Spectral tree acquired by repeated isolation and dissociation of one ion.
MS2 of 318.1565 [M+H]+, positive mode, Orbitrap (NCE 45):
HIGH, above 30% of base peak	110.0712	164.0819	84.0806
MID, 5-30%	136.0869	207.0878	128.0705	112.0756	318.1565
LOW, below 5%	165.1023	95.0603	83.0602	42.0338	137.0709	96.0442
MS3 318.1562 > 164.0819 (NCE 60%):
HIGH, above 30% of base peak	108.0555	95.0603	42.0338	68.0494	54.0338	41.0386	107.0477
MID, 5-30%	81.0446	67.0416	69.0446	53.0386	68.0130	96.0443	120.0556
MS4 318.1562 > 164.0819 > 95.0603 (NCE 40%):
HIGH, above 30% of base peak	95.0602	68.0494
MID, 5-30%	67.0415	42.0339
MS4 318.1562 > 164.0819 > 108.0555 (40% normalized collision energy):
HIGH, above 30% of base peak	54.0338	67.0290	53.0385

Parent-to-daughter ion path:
C15H20N5O3+ -(C7H10N2O2)-> C8H10N3O+ -(C3H3NO)-> C5H7N2+
C15H20N5O3+ -(C7H10N2O2)-> C8H10N3O+ -(C3H4O)-> C5H6N3+
formula: C15H19N5O3
smiles: C1CC(N2C(=O)C3CCCCN3C2=O)C(=O)N1c1cnn(C)c1
